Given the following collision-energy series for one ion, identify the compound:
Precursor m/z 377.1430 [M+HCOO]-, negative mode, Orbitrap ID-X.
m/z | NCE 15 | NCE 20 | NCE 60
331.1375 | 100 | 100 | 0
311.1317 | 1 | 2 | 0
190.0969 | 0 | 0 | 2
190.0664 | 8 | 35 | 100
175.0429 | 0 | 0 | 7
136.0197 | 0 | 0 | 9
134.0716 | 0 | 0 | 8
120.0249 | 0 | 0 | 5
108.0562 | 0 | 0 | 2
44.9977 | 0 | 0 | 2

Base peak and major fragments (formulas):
331.1375 C17H17F2N4O-
Give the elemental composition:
C17H18F2N4O
Any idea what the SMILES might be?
Cc1ccc(N2CCCC(C(=O)Nc3ccc(F)cc3F)C2)nn1
